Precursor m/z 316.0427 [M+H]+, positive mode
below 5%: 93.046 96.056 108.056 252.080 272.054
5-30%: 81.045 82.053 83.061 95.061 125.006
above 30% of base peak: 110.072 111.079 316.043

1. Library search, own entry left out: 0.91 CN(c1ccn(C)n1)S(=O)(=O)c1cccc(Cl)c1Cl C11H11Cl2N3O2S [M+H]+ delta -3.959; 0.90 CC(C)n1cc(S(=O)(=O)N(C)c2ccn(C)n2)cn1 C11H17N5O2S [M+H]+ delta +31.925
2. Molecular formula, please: C11H13N3O4S2
3. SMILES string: c1(C)cc(S(=O)(=O)N(C)c2ccn(C)n2)sc1C(=O)O
4. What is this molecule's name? 3-methyl-5-[methyl(1-methyl-1H-pyrazol-3-yl)sulfamoyl]thiophene-2-carboxylic acid
5. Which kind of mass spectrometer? Bruker timsTOF Pro 2
6. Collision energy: 20/40/60 eV combined
7. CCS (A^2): 166.5
